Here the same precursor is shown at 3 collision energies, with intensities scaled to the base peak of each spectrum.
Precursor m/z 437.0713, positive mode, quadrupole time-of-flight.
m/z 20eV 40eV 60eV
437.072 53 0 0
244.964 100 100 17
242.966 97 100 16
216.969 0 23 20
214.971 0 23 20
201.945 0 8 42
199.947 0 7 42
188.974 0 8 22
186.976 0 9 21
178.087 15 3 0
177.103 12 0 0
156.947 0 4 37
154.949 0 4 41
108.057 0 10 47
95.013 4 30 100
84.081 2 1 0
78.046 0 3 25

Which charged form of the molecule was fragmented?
[M+H]+
List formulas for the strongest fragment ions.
242.966 C9H8BrO3+, 214.971 C8H8BrO2+, 199.947 C7H5BrO2+, 186.976 C7H8BrO+, 178.087 C10H12NO2+, 177.103 C10H13N2O+, 154.949 C6H4Br+, 108.057 C7H8O+
Composition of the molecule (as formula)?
C19H21BrN2O5
SMILES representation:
O(C)c1cc(C(=O)NC2CCN(C(=O)c3ccoc3)CC2)cc(OC)c1Br
